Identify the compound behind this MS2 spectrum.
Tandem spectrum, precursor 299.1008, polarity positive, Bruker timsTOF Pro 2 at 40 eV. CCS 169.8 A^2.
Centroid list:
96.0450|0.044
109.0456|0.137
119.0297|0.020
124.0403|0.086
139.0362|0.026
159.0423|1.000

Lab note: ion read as [M+H]+, so M = 299.1008 - 1.0073 = 298.0935 Da.
Of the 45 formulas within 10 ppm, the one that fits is C14H13F3N2O2 (+2.1 ppm, RDBE 8).
Working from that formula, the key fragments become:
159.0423 C8H6F3+, loss of C6H8N2O2
124.0403 C6H6NO2+, loss of C8H8F3N
Which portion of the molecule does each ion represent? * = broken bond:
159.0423 *Cc1cccc(C(F)(F)F)c1
124.0403 *C(=O)c1coc(CC)n1
What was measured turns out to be CCc1nc(C(=O)NCc2cccc(C(F)(F)F)c2)co1, i.e. C14H13F3N2O2.
